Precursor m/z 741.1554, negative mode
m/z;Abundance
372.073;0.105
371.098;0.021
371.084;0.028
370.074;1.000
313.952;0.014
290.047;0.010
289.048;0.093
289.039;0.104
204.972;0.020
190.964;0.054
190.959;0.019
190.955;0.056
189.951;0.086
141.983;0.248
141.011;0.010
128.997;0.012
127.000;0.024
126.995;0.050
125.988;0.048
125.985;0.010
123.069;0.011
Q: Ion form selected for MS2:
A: [2M-H]-
Q: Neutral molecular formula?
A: C14H18ClN5O3S
Q: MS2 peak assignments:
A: 126.995 C6H4ClO-
Q: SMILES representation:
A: COc1ccc(Cl)cc1S(=O)(=O)N1CCN(Cc2nc[nH]n2)CC1
Q: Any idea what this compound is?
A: 1-(5-chloro-2-methoxybenzenesulfonyl)-4-[(1H-1,2,4-triazol-3-yl)methyl]piperazine
Q: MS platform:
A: Bruker timsTOF Pro 2
Q: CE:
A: 60 eV
Q: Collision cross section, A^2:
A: 246.3
